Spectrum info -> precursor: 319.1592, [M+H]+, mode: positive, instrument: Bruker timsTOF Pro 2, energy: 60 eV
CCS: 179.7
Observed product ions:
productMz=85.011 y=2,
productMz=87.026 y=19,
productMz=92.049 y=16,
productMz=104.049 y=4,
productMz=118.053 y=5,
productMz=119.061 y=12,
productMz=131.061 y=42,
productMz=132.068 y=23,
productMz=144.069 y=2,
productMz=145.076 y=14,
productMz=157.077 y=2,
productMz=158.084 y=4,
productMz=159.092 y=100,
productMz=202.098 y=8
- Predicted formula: C16H22N4OS
- Annotated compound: 1-[3-(1H-1,3-benzodiazol-2-yl)propyl]-3-methyl-3-(thiolan-3-yl)urea
- Structure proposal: CN(C(=O)NCCCc1nc2ccccc2[nH]1)C1CCSC1
